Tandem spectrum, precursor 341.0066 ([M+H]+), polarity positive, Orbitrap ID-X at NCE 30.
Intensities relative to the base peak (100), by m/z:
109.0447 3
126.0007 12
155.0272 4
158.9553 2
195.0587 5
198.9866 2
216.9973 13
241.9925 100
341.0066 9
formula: C12H13BrN4OS
smiles: Cc1ncsc1C(=O)N1CC(Cn2cc(Br)cn2)C1
